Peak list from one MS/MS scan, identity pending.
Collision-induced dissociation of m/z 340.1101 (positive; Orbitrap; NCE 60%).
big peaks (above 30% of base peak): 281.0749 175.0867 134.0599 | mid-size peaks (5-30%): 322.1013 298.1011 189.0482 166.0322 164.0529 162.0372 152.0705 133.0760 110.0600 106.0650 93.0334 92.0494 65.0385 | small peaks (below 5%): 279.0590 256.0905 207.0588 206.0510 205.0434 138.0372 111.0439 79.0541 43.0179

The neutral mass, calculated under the [M+H]+ assumption, is 340.1101 - 1.0073 = 339.1028 Da.
How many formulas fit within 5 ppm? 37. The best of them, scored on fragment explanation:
C11H14FN9OS +0.6 ppm, 91%
C10H13N9O5 -3.4 ppm, 99%
C18H17N3O2S -3.9 ppm, 100%
C9H19FN7O2PS -4.2 ppm, 100%
Fragment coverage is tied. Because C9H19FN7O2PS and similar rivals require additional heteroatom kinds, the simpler C18H17N3O2S is chosen (-3.9 ppm; RDBE 12).
Working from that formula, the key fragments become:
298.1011 C16H16N3OS+, loss of ketene (C2H2O)
281.0749 C16H13N2OS+, loss of C2H5NO
189.0482 C10H9N2S+, loss of C8H9NO2
152.0705 C8H10NO2+, loss of C10H8N2S
134.0599 C8H8NO+, loss of C10H10N2OS
110.0600 C6H8NO+, loss of C12H10N2OS
93.0334 C6H5O+, loss of C12H13N3OS
92.0494 C6H6N+, loss of C12H12N2O2S
65.0385 C5H5+, loss of C13H13N3O2S
Explained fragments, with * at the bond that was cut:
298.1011 *Nc1cccc(Oc2nc(C)nc3sc4c(c23)CCC4)c1
281.0749 *c1cccc(Oc2nc(C)nc3sc4c(c23)CCC4)c1
189.0482 *c1nc(C)nc2sc3c(c12)CCC3
152.0705 *Oc1cccc(NC(C)=O)c1
The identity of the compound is CC(=O)Nc1cccc(Oc2nc(C)nc3sc4c(c23)CCC4)c1, formula C18H17N3O2S.
